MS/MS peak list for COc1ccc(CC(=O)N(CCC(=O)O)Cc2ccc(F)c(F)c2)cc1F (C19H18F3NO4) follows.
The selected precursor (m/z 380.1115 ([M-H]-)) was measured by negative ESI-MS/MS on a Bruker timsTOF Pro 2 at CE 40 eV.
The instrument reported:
- 93.015:3
- 113.021:100 "C6H3F2-"
- 124.033:49 "C7H5FO-"
- 142.048:15 "C7H6F2N-"
- 154.048:2
- 196.059:4
- 214.069:60 "C10H10F2NO2-"
